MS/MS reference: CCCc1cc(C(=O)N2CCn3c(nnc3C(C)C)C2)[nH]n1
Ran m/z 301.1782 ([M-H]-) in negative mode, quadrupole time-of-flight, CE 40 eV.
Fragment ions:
[81.0462,13] = C4H5N2-
[109.0767,53] = C6H9N2-
[165.1136,5] = C8H13N4-
[178.0989,100] = C9H12N3O-
Collision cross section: 195.3
